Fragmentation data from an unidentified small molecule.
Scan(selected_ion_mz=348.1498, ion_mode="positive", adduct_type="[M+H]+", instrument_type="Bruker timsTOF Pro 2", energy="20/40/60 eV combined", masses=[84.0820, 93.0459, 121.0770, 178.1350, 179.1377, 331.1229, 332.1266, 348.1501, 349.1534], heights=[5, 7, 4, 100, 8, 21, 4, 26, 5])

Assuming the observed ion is [M+H]+, M is 348.1498 - 1.0073 = 347.1425 Da.
Accurate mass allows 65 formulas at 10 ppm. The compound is C16H21N5O2S (+2.7 ppm, 9 rings plus double bonds).
Peak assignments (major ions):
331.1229 C16H19N4O2S+, loss of ammonia (H3N)
178.1350 C10H16N3+, loss of C6H6N2O2S
121.0770 C7H9N2+, loss of C9H13N3O2S
93.0459 C5H5N2+, loss of C11H17N3O2S
84.0820 C5H10N+, loss of C11H12N4O2S; tetrahydropyridinium (piperidine type)
We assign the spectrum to 2-{2-[4-(1H-pyrazol-4-yl)piperidin-1-yl]propanamido}thiophene-3-carboxamide, formula C16H21N5O2S, SMILES CC(C(=O)Nc1sccc1C(N)=O)N1CCC(c2cn[nH]c2)CC1.
